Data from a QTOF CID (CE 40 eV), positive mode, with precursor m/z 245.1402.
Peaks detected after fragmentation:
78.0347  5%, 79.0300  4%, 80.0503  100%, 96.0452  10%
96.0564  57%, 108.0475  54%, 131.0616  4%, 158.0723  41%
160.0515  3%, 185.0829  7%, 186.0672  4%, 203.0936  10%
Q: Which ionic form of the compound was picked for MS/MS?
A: [M+H]+
Q: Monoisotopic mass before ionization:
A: 244.1324
Q: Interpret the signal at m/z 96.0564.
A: C4H6N3+
Q: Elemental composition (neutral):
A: C13H16N4O
Q: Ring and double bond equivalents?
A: 8
Q: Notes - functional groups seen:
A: aniline nitrogen; pyridine; pyrimidine
Q: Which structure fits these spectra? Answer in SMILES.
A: c1(OC(C)C)cc(CNc2ncccn2)ccn1
